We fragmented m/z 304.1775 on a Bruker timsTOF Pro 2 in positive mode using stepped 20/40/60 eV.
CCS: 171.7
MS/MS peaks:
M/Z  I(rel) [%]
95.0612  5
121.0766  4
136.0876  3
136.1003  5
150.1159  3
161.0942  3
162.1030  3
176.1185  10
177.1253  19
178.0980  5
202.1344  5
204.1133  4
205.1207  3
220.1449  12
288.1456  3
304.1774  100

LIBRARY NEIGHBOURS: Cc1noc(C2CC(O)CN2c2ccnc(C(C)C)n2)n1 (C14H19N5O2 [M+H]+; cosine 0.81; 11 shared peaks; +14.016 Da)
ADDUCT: [M+H]+
CANDIDATE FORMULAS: C12H22FN5O3 (-1.5 ppm), C15H21N5O2 (+2.3 ppm), C14H25NO6 (+6.7 ppm); 14 CHNOPSFCl formulas within 10 ppm
FORMULA: C15H21N5O2
FRAGMENTS: 220.1449 C12H18N3O+, 204.1133 C11H14N3O+, 202.1344 C12H16N3+, 178.0980 C9H12N3O+, 176.1185 C10H14N3+, 136.1003 C8H12N2+, 121.0766 C7H9N2+, 95.0612 C5H7N2+
SMILES: Cc1noc(C2CC(O)CN2c2ccnc(C(C)(C)C)n2)n1
